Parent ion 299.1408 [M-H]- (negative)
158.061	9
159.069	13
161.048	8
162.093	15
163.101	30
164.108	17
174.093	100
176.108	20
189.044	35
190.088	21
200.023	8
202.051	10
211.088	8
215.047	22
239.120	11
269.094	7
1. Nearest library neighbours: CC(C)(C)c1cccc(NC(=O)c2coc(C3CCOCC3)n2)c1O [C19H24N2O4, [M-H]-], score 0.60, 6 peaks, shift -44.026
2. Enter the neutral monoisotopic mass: 300.1474
3. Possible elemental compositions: C17H20N2O3 (+2.3 ppm), C12H20F4N2O2 (+6.6 ppm), C12H26FO5P (-7.0 ppm); 32 CHNOPSFCl formulas within 10 ppm
4. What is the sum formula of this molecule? C17H20N2O3
5. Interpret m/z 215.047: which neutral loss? C6H12
6. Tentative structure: Cc1cc(O)c(C(C)C)cc1NC(=O)c1conc1C1CC1
7. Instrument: Bruker timsTOF Pro 2
8. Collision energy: 40 eV
9. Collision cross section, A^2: 175.3
